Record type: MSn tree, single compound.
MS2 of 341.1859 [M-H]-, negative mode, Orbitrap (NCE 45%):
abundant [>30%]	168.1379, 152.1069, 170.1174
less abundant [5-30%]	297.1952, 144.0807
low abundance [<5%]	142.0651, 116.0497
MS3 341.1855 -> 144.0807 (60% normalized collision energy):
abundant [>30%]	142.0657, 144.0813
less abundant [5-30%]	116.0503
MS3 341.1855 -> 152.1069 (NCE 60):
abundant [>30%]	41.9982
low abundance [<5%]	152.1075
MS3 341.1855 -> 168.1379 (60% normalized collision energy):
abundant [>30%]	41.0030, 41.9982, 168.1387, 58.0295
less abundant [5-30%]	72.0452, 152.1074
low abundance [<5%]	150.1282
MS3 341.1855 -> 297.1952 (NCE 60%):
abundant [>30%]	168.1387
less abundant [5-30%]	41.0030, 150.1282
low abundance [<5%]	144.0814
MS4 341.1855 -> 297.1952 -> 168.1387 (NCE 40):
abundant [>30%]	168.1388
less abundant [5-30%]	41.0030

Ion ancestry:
C20H25N2O3- -(C11H11NO2)-> C9H14NO-
C20H25N2O3- -(CO2)-> C19H25N2O- -(C9H7N)-> C10H18NO-
FORMULA	C20H26N2O3
CLASS	Carboxylic acids and derivatives / Amino acids, peptides, and analogues
SMILES	O=C(O)CC1(CNC(=O)CCc2c[nH]c3ccccc23)CCCCC1
NAME	[1-({[3-(1H-indol-3-yl)propanoyl]amino}methyl)cyclohexyl]acetic acid
